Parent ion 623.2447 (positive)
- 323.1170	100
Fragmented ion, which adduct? [2M+Na]+. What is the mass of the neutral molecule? 300.1274. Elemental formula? C17H17FN2O2. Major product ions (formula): 323.1170 C17H17FN2NaO2+. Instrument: Bruker timsTOF Pro 2. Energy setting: 40 eV. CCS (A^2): 248.6.
